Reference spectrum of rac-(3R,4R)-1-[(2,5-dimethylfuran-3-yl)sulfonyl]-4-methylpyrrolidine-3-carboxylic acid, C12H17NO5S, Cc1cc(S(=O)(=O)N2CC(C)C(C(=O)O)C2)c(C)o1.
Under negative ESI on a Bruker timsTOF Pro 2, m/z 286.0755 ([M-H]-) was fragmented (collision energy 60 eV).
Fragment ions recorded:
Major: 63.964 [O2S-] 64.971 [HO2S-] 95.051 [C6H7O-]. Moderate: 61.971 [NOS-] 93.034 [C6H5O-]. Minor: 77.042 79.984 82.068 159.013 [C6H7O3S-] 159.017.
Ion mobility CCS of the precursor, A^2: 162.8
